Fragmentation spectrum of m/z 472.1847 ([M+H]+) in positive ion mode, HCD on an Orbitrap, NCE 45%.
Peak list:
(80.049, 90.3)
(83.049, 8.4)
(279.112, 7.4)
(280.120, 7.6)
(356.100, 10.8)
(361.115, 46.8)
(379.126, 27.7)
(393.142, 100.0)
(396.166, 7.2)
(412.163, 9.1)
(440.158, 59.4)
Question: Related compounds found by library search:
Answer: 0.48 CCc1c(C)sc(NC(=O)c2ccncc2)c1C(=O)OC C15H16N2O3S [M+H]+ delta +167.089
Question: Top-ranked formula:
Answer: C25H24F3N3O3
Question: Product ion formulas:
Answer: 440.158 C24H21F3N3O2+, 412.163 C23H21F3N3O+, 393.142 C20H20F3N2O3+, 379.126 C19H18F3N2O3+, 356.100 C19H13F3N3O+, 280.120 C17H16N2O2+, 83.049 C5H7O+, 80.049 C5H6N+
Question: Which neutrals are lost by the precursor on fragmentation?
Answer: CH4O (methanol) to 440.158
Question: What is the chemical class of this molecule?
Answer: Organoheterocyclic compounds > Quinolines and derivatives > Phenylquinolines
Question: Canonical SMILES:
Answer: COC(=O)C1=C(N)N(c2cccc(C(F)(F)F)c2)C2=C(C(=O)CC(C)(C)C2)C1c1cccnc1
